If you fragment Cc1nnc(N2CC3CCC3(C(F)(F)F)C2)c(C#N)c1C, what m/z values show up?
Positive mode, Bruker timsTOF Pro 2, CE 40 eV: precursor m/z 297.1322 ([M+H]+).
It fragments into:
strong (>30%): 134.072 149.083 161.083 173.083 187.098 269.102 297.133
medium (5-30%): 93.046 109.045 117.047 127.036 129.051 132.056 164.068 222.086 229.089 237.114 242.091 255.087
